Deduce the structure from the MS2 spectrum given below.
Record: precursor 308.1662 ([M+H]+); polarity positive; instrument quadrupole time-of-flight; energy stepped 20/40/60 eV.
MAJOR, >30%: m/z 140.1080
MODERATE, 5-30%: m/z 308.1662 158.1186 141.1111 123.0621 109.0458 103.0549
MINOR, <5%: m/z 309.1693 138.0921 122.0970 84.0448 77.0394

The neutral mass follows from [M+H]+ as 308.1662 - 1.0073 = 307.1589 Da.
Q: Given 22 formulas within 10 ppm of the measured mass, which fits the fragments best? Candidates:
C17H22FNO3 +1.8 ppm, 95%
C10H19F2N7O2 +6.8 ppm, 89%
C12H20F3N5O -10.0 ppm, 89%
Going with C17H22FNO3 here - most fragments fit it, +1.8 ppm off, RDBE 7.
Identify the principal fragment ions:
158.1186 C8H16NO2+, loss of C9H7FO
140.1080 C8H14NO+, loss of C9H9FO2
123.0621 C8H8F+, loss of C9H15NO3
109.0458 C7H6F+, loss of C10H17NO3; fluorobenzyl
Structural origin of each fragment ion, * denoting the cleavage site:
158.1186 *N1CCCCC1CCC(=O)O
123.0621 *CCc1ccccc1F
109.0458 *Cc1ccccc1F
The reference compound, O=C(O)CCC1CCCCN1C(=O)CCc1ccccc1F, has the formula C17H22FNO3.
